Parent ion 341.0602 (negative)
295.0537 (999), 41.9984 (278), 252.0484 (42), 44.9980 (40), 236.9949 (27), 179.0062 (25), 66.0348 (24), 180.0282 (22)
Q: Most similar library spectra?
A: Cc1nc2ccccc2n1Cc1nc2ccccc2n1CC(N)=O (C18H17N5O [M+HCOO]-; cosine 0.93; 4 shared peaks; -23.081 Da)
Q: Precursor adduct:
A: [M+HCOO]-
Q: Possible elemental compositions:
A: C10H11F3N2O5 (0.0 ppm), C14H14FO4P (+2.1 ppm), C12H15ClF2O4 (-2.4 ppm), C11H13ClN6S (+3.1 ppm); 29 CHNOPSFCl formulas within 5 ppm
Q: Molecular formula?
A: C10H11F3N2O5
Q: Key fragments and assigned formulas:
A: 295.0537 C10H10F3N2O5-; 252.0484 C9H9F3NO4-; 41.9984 CNO-
Q: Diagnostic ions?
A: 41.9984 = cyanate
Q: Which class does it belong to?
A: Pyrimidine nucleosides / Pyrimidine 2-deoxyribonucleosides
Q: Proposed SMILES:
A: FC(F)(F)c1cn(C2CC(O)C(CO)O2)c(=O)[nH]c1=O
Q: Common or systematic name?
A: Trifluridine
Q: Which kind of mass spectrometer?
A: Orbitrap ID-X
Q: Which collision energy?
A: stepped or merged NCE 15/20/60
